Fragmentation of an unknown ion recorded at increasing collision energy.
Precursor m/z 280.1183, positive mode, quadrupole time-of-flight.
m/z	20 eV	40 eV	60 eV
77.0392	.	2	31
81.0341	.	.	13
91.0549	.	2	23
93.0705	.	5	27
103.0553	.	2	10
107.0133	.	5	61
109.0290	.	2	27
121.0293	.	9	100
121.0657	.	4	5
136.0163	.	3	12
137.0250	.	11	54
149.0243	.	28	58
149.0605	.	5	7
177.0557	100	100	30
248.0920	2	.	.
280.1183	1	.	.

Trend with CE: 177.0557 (C10H9O3+) dominant early, 121.0293 (C7H5O2+) dominant late.
Adduct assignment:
[M+H]+
Formula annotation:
C14H17NO5
Q: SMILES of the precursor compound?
COC(=O)CCNC(=O)c1ccc2c(c1)OCCCO2
